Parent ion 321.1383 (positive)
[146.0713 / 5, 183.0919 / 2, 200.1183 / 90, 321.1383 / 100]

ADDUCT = [M+H]+
FORMULA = C15H20N4O2S
FRAGMENTS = 200.1183 C12H14N3+; 146.0713 C8H8N3+
SMILES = C1CC1S(=O)(=O)NC1CCCN(c2nc(C)ccc2C#N)C1
NAME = N-[1-(3-cyano-6-methylpyridin-2-yl)piperidin-3-yl]cyclopropanesulfonamide
INSTRUMENT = Orbitrap ID-X
COLLISION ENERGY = 20% (normalized)
